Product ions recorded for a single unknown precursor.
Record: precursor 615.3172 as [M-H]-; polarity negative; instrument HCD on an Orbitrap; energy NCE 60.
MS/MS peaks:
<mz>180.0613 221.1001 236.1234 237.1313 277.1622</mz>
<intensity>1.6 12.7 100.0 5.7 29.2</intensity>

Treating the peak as [M-H]- leaves a neutral of 615.3172 + 1.0073 = 616.3245 Da.
The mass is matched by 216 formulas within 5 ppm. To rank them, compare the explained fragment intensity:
C32H50F2O7S -0.1 ppm, 100%
C28H41FN10O5 -0.1 ppm, 100%
C35H52O5S2 -1.9 ppm, 100%
Tied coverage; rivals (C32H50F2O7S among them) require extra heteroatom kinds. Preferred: C35H52O5S2, -1.9 ppm, RDBE 10.
Can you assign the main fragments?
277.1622 C17H25OS-, loss of C18H26O4S
237.1313 C14H21OS-, loss of C21H30O4S
236.1234 C14H20OS-, loss of C21H31O4S
221.1001 C13H17OS-, loss of C22H34O4S
Fragments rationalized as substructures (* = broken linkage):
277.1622 *C(C)(C)Sc1cc(C(C)(C)C)c(O)c(C(C)(C)C)c1
237.1313 *Sc1cc(C(C)(C)C)c(O)c(C(C)(C)C)c1
236.1234 *Sc1cc(C(C)(C)C)c(O)c(C(C)(C)C)c1
Answer: Succinobucol; C35H52O5S2; C(C)(C)(C)c1cc(SC(C)(C)Sc2cc(C(C)(C)C)c(OC(=O)CCC(=O)O)c(C(C)(C)C)c2)cc(C(C)(C)C)c1O
